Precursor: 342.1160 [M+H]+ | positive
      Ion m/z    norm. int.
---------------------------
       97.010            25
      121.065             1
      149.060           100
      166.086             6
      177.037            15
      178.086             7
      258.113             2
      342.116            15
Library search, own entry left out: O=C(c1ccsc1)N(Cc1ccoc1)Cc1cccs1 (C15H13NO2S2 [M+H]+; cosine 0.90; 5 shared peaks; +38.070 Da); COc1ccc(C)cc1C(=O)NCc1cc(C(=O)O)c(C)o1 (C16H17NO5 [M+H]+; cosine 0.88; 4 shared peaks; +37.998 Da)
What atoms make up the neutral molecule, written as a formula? C19H19NO3S
Total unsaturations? 11
Identify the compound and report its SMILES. c1ccc(OCC)c(C(=O)N(Cc2ccoc2)Cc2cccs2)c1
Instrument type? Orbitrap ID-X
Energy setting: 15% (normalized)
